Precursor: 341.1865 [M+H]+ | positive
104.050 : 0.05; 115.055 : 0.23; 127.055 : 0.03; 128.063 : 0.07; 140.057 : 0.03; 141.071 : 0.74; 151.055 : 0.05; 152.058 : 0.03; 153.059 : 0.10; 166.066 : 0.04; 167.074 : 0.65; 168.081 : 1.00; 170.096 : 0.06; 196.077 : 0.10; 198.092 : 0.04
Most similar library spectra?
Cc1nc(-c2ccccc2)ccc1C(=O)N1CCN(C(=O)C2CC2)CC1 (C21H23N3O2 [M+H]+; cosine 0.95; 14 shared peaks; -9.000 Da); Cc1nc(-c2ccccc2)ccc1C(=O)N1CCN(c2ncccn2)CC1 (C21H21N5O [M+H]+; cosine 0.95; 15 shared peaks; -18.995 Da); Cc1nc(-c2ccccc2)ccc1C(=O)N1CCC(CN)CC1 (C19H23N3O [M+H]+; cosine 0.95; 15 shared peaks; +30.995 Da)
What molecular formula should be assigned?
C20H24N2O3
Best-matching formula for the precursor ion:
C20H25N2O3+
What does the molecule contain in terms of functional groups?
amide, methoxy, benzene ring, pyridine, pyrrolidine
Output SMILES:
O(C)C1CC(COC)N(C(=O)c2ccc(-c3ccccc3)nc2C)C1
MS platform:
Bruker timsTOF Pro 2
Which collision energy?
60 eV
CCS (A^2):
184.9
